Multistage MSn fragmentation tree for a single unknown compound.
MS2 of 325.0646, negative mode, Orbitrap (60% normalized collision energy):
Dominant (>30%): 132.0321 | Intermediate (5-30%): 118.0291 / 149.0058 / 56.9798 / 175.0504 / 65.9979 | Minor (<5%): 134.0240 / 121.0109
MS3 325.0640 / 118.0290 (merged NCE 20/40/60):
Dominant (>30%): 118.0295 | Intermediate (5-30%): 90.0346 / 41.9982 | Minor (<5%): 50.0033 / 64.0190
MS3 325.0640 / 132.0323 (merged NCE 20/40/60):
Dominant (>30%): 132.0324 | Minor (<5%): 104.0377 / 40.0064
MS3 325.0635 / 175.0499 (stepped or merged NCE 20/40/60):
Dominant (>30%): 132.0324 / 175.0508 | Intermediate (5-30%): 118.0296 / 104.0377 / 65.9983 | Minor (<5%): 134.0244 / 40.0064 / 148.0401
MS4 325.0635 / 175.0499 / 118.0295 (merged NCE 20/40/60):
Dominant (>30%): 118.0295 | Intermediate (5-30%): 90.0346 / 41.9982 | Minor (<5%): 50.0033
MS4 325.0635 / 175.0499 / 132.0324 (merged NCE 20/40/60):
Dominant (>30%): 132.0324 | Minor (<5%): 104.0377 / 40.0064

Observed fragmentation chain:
C17H13N2O3S-, minus C10H9NO2S gives C7H4NO-
C17H13N2O3S-, minus C10H9O2S gives C7H4N2O-
ADDUCT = [M-H]-
FORMULA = C17H14N2O3S
SMILES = OC(CNc1nc2ccccc2o1)c1ccc(-c2ccco2)s1
